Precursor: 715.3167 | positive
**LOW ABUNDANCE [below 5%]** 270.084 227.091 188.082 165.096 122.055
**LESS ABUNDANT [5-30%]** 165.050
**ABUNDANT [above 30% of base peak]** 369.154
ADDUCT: [2M+Na]+
FORMULA: C17H22N4O4
PRECURSOR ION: C34H44N8NaO8+
GROUPS: carboxylic acid; amide; pyridine; pyrazole
SMILES: c1(C(=O)NC2(CC(=O)O)CCOCC2)cc2c(C)nn(C)c2nc1C
INSTRUMENT: Bruker timsTOF Pro 2
COLLISION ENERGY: 60 eV
CCS: 259.4
